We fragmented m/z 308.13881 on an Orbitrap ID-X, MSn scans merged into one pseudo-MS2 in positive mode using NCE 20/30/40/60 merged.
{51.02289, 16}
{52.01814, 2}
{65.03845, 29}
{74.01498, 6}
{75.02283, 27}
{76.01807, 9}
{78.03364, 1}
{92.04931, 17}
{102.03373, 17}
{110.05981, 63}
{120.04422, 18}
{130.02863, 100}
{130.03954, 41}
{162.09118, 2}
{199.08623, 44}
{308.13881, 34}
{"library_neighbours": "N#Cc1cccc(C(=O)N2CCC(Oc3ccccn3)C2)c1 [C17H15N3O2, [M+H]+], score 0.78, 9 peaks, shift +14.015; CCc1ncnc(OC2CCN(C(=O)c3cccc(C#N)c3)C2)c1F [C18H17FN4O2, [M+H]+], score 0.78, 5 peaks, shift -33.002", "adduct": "[M+H]+", "neutral_mass": "307.1321", "candidate_formulas": "C18H17N3O2 (-1.8 ppm), C10H19ClFN7O (-2.7 ppm), C11H22F4NO2P (-2.9 ppm), C12H23Cl2N5 (-4.9 ppm); 16 CHNOPSFCl formulas within 5 ppm", "formula": "C18H17N3O2", "rdbe": "12", "groups": "amide, nitrile, benzene ring, pyridine, pyrrolidine", "smiles": "c1cc(C#N)ccc1C(=O)N1CCC(Oc2cccc(C)n2)C1"}
